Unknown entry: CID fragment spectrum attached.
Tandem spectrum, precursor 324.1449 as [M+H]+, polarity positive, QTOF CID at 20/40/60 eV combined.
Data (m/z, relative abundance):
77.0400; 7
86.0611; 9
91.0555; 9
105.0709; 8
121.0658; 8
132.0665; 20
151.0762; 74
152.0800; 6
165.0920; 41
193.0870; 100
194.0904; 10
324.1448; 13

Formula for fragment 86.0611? C4H8NO+. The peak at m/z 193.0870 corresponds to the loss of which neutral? C5H9NO3. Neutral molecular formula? C16H21NO6. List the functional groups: carboxylic acid; amide; methoxy; benzene ring; morpholine. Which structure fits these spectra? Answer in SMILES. COc1cc(CCC(=O)N2CCOC(C(=O)O)C2)cc(OC)c1.
